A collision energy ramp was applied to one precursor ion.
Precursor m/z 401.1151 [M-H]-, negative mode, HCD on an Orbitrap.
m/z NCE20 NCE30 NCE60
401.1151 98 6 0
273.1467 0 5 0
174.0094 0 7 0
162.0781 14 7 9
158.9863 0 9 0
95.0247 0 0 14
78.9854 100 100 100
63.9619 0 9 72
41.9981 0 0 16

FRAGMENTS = 95.0247 C4H3N2O-, 78.9854 CH3O2S-, 63.9619 O2S-
FORMULA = C18H21F3N2O3S
SMILES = C1CCCCC1(c1cccc(C(F)(F)F)c1)c1noc(C(C)S(C)(=O)=O)n1
